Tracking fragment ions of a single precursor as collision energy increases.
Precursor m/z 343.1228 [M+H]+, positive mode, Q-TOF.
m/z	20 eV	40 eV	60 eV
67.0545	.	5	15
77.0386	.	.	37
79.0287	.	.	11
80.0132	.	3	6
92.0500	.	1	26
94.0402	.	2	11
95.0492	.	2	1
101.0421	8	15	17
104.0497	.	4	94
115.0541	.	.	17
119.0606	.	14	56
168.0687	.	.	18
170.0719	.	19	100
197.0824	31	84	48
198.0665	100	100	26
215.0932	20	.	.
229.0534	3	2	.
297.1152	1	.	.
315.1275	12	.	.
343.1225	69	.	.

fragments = 315.1275 C16H19N4OS+; 197.0824 C11H9N4+; 101.0421 C5H9S+; 77.0386 C6H5+; 67.0545 C5H7+
formula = C17H18N4O2S
smiles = CCCCC(Sc1ccc2nnc(-c3ccccc3)n2n1)C(=O)O
name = 2-({3-phenyl-[1,2,4]triazolo[4,3-b]pyridazin-6-yl}sulfanyl)hexanoic acid
